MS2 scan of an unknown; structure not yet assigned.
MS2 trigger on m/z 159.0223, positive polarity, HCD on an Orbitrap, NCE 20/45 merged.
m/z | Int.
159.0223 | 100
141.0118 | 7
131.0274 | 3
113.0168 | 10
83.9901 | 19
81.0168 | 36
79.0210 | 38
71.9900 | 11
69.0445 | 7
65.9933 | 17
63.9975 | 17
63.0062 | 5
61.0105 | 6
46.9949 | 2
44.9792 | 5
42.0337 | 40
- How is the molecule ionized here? [M+H]+
- Molecular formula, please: C5H6N2O2S
- Structure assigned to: 2-(methylamino)-1,3-thiazole-4-carboxylic acid
- Structure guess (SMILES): CNc1nc(C(=O)O)cs1
